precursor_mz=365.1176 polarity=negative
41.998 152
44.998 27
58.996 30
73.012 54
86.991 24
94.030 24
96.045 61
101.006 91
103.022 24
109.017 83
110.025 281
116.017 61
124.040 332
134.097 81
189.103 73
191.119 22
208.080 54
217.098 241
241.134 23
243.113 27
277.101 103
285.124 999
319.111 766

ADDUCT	[M+HCOO]-
FORMULA	C16H20N2O3S
FRAGMENTS	319.111 C16H19N2O3S-; 285.124 C16H17N2O3-; 124.040 C6H6NO2-
SMILES	Cc1cc(C)c(NC(=O)CN2C(=O)CSC(C)C2=O)c(C)c1
INSTRUMENT	Orbitrap ID-X, MSn scans merged into one pseudo-MS2
COLLISION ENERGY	merged NCE 15/20/40/60
